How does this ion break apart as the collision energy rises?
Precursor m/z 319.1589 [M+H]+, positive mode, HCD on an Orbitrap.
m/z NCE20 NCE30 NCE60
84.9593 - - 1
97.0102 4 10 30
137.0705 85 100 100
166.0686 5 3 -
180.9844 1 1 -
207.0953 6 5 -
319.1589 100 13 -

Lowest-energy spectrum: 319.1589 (C16H23N4OS+) on top. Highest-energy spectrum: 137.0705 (C7H9N2O+) on top.
Question: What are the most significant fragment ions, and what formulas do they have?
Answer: 137.0705 C7H9N2O+, 97.0102 C5H5S+
Question: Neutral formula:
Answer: C16H22N4OS
Question: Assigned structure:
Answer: Cc1nn(C)c(C)c1C(=O)NC1CCN(Cc2ccsc2)C1
